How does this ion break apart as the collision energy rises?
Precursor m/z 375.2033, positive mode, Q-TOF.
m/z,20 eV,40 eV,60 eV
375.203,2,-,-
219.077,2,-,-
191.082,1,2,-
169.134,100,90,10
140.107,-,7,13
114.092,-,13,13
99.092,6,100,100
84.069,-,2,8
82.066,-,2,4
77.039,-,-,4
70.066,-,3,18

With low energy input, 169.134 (C9H17N2O+) is the prominent product ion; with high energy input, 99.092 (C5H11N2+) is.
What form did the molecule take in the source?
[M+H]+
Key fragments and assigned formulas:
169.134 C9H17N2O+, 140.107 C8H14NO+, 114.092 C6H12NO+, 99.092 C5H11N2+, 70.066 C4H8N+
Best-fit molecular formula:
C19H26N4O4
Q: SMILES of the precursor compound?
COc1ccc(OCc2noc(CN3CCN(C(=O)C(C)C)CC3)n2)cc1
Name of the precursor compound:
1-[4-({3-[(4-methoxyphenoxy)methyl]-1,2,4-oxadiazol-5-yl}methyl)piperazin-1-yl]-2-methylpropan-1-one
